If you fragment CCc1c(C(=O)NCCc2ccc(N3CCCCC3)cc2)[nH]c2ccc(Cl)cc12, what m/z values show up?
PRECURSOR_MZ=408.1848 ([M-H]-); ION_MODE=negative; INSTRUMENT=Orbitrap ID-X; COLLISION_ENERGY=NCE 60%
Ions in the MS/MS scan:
- +++ > 30 %: 178.0428 [C10H9ClN-]
- ++ 5–30 %: 41.9983 [CNO-],163.0194
- + ≤ 5 %: 142.0661 [C10H8N-],221.0484 [C11H10ClN2O-]
